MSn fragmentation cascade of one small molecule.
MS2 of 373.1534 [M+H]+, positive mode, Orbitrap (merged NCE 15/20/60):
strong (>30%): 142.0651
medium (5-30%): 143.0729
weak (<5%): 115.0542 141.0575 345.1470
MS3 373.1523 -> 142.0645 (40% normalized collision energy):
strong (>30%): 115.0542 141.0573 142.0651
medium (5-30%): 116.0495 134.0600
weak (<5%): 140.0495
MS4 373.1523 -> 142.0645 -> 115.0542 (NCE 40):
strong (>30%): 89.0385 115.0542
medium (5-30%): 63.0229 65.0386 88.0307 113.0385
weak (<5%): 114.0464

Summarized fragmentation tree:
C19H17N8O+ -(C9H9N7O)-> C10H8N+ -(CHN)-> C9H7+
Which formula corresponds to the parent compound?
C19H16N8O
What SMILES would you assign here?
OCCn1cc(-c2cnc3nnn(Cc4ccc5ncccc5c4)c3n2)cn1
